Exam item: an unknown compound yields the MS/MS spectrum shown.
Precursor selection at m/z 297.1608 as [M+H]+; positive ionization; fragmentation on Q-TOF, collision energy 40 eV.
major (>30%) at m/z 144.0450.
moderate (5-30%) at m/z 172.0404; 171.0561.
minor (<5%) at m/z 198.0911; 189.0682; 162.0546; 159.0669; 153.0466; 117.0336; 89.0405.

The [M+H]+ assignment implies a neutral mass of 297.1608 - 1.0073 = 296.1535 Da.
Elemental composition C18H20N2O2 (+3.5 ppm, RDBE 10), picked from 23 formulas within 10 ppm.
Breaking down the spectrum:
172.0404 C10H6NO2+, loss of C8H15N
171.0561 C10H7N2O+, loss of C8H14O
153.0466 C10H5N2+, loss of C8H16O2
144.0450 C9H6NO+, loss of C9H15NO
Output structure [nH]1c(C(=O)N(CC2CC2)CC2CC2)cc2ccccc2c1=O, formula C18H20N2O2.
